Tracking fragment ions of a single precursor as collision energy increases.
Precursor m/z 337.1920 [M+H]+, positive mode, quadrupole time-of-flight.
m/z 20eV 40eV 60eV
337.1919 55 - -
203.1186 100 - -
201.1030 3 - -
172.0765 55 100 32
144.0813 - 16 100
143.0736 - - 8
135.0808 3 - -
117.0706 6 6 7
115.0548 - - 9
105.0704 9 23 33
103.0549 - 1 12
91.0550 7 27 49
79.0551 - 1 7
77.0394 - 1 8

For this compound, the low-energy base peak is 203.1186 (C12H15N2O+) and the high-energy base peak is 144.0813 (C10H10N+).
FRAGMENTS: 203.1186 C12H15N2O+; 172.0765 C11H10NO+; 144.0813 C10H10N+; 105.0704 C8H9+; 103.0549 C8H7+; 91.0550 C7H7+
FORMULA: C21H24N2O2
NAME: 3-{[(3-hydroxy-1-phenylpropyl)(methyl)amino]methyl}-1-methyl-1,2-dihydroquinolin-2-one
SMILES: CN(Cc1cc2ccccc2n(C)c1=O)C(CCO)c1ccccc1
